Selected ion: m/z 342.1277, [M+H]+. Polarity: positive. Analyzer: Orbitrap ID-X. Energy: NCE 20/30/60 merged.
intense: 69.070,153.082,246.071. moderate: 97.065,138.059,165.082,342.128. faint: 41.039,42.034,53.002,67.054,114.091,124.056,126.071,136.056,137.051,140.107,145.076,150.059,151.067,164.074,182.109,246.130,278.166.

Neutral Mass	341.1209
Formula	C15H20FN3O3S
Smiles	c12cc(F)ccc1N(C)S(=O)(=O)N2CCNC(=O)C1CCCC1
